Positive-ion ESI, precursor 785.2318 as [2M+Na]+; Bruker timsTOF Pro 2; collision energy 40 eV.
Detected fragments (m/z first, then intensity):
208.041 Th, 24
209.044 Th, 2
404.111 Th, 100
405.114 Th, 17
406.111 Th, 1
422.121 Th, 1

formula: C19H21F2NO3S
